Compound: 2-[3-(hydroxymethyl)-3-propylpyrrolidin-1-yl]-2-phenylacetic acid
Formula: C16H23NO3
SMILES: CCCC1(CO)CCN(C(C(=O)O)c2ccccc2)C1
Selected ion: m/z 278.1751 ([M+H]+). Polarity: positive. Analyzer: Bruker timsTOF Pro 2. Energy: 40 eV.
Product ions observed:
# > 30 %
79.0554	107.0504	232.1708	135.0450	144.1392	126.1288
# 5–30 %
77.0398	91.0553	96.0820	112.1132	142.1234
# ≤ 5 %
118.0660	98.0976	84.0812	124.1131	82.0664
Collision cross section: 164.8
